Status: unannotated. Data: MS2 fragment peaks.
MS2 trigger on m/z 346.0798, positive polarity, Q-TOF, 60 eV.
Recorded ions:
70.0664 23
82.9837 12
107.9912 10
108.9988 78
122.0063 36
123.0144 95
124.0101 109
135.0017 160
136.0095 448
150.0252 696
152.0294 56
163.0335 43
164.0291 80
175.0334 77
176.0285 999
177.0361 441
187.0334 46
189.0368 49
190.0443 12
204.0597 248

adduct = [M+H]+
formula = C15H15N5OS2
groups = amide, aniline nitrogen, pyrrolidine, thiophene, pyrimidine
smiles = c1(NC(=O)C2CCCN2c2ncnc3sccc23)csnc1C
